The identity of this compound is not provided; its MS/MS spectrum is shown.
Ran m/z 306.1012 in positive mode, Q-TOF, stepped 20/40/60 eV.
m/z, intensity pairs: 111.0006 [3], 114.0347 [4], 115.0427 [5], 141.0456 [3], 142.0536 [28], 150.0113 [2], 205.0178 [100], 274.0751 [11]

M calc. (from [M+H]+): 306.1012 - 1.0073 = 305.0939 Da
formula_candidates=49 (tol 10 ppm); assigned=C15H16ClN3O2; error=+2.7 ppm; rdbe=9
Consistent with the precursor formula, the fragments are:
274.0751 C14H13ClN3O+, loss of methanol (CH4O)
205.0178 C10H6ClN2O+, loss of C5H11NO
141.0456 C9H5N2+, loss of C6H12ClNO2
Cleaved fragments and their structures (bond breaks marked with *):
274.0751 *CC1(NC(=O)c2ccn(-c3ccc(Cl)cc3)n2)CC1
205.0178 *C(=O)c1ccn(-c2ccc(Cl)cc2)n1
141.0456 *c1ccc(-n2ccc(*)n2)cc1
Conclusion: 1-(4-chlorophenyl)-N-[1-(methoxymethyl)cyclopropyl]-1H-pyrazole-3-carboxamide, C15H16ClN3O2, c1cc(C(=O)NC2(COC)CC2)nn1-c1ccc(Cl)cc1.
